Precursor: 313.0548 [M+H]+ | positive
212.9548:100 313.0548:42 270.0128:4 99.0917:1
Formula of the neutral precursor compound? C13H17BrN2O2. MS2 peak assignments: 270.0128 C11H13BrNO2+, 212.9548 C8H6BrO2+. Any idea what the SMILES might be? COc1ccc(Br)cc1C(=O)N1CCN(C)CC1. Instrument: Orbitrap ID-X. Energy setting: NCE 20.
